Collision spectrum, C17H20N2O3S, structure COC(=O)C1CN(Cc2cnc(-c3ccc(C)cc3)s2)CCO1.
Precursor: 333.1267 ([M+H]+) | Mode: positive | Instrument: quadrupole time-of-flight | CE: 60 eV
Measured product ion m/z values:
70.9952 134
98.0602 294
118.0645 202
130.0874 113
132.0844 105
134.0190 76
135.0266 84
138.0358 85
154.0713 120
155.0728 71
158.0845 70
176.0542 999
Ion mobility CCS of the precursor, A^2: 179.4
